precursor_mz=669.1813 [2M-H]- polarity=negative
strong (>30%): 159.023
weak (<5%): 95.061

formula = C15H17N3O4S
name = 2-[(1,5-dimethyl-1H-pyrazol-4-yl)sulfonyl]-1,2,3,4-tetrahydroisoquinoline-1-carboxylic acid
smiles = Cc1c(S(=O)(=O)N2CCc3ccccc3C2C(=O)O)cnn1C
instrument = Bruker timsTOF Pro 2
collision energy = 40 eV
ccs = 240.3
